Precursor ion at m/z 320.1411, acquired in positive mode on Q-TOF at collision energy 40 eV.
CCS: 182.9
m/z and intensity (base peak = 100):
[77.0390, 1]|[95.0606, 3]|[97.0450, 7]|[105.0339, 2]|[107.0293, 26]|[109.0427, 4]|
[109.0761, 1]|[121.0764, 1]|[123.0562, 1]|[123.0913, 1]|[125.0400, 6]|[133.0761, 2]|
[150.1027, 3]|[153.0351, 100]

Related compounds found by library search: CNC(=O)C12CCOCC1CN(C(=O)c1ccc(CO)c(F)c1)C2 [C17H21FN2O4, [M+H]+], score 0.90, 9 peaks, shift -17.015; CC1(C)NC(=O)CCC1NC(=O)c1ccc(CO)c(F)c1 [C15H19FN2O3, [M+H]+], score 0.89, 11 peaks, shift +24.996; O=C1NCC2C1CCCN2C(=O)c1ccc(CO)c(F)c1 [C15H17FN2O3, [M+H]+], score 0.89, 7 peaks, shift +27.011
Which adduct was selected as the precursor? [M+H]+
So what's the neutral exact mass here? 319.1332
Formulas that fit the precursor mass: C16H18FN3O3 (+1.9 ppm), C8H22FN5O5S (+3.9 ppm), C19H17N3O2 (+5.5 ppm); 43 CHNOPSFCl formulas within 10 ppm
Formula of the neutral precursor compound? C16H18FN3O3
What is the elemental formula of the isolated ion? C16H19FN3O3+
MS2 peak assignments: 153.0351 C8H6FO2+; 107.0293 C7H4F+; 97.0450 C6H6F+
Are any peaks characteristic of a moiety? 105.0339 = benzoyl
Suggested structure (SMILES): Cn1cc(C2OCCC2NC(=O)c2ccc(CO)c(F)c2)cn1
